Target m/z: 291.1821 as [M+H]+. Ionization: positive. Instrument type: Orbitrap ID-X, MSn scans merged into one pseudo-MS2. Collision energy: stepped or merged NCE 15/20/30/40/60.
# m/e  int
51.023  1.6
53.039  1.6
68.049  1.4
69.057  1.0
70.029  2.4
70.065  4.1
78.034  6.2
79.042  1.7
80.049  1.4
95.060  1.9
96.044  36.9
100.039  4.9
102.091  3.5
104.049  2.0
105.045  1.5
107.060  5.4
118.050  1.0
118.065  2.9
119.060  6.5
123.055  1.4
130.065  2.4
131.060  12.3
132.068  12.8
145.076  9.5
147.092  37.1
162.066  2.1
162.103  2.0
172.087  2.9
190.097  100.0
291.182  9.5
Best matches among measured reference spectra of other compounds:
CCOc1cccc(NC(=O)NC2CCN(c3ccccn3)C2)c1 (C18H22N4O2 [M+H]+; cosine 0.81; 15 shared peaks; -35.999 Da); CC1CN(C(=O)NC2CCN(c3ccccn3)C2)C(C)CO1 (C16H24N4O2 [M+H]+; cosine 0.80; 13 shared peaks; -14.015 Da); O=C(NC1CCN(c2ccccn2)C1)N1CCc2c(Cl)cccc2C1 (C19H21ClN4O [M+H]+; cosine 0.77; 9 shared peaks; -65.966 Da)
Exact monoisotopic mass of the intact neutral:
290.1743
Elemental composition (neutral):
C15H22N4O2
Parent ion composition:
C15H23N4O2+
Annotated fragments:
190.097 C10H12N3O+; 147.092 C9H11N2+; 145.076 C9H9N2+; 132.068 C8H8N2+; 131.060 C8H7N2+; 119.060 C7H7N2+; 96.044 C5H6NO+; 78.034 C5H4N+
Calculate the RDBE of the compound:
7
Which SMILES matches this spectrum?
C1(NC(=O)N2CCC(OC)C2)CCN(c2ccccn2)C1
